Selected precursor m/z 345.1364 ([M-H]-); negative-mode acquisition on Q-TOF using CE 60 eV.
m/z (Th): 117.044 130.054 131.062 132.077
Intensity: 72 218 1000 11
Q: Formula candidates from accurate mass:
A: C13H24F2O8 (-0.7 ppm), C16H27Cl2F3 (-1.5 ppm), C20H18N4O2 (+2.0 ppm), C9H24ClFN8OS (-8.5 ppm), C12H25F2N2O5P (-9.4 ppm); 73 CHNOPSFCl formulas within 10 ppm
Q: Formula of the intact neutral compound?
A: C20H18N4O2
Q: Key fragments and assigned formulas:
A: 131.062 C8H7N2-, 130.054 C8H6N2-, 117.044 C7H5N2-
Q: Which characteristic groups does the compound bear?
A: amide, nitrile, benzene ring
Q: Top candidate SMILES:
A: N#CCc1ccc(NC(=O)CCCc2nc(-c3ccccc3)no2)cc1
